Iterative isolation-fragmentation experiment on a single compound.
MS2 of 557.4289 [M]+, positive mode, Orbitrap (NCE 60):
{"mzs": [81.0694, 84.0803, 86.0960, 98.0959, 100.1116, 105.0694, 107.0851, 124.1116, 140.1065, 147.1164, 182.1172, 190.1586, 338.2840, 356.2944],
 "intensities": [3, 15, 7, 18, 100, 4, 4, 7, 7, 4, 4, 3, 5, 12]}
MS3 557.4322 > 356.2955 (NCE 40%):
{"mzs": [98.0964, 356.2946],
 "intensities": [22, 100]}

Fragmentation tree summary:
C34H57N2O4+ -(C10H19NO3)-> C24H38NO+
1. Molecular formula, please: C34H57N2O4+
2. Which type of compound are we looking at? Steroids and steroid derivatives / Steroid esters
3. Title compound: Vecuronium
4. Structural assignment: CC(=O)OC1CC2CCC3C(CCC4(C)C3CC([N+]3(C)CCCCC3)C4OC(C)=O)C2(C)CC1N1CCCCC1
